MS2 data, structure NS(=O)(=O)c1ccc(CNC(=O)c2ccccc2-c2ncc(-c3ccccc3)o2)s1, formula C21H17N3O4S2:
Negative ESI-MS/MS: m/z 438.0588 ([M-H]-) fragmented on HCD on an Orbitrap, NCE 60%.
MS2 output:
mz,abundance,Ion
263.082,5,C16H11N2O2-
219.092,2,C15H11N2-
185.035,5,C10H5N2O2-
174.976,2,C5H5NO2S2-
161.968,6,C4H4NO2S2-
158.048,2,
157.040,12,C9H5N2O-
146.024,15,
131.037,2,C8H5NO-
116.050,24,C8H6N-
110.007,7,C5H4NS-
79.981,19,H2NO2S-
77.965,100,NO2S-
63.962,4,O2S-
61.970,7,NOS-
41.998,12,CNO-
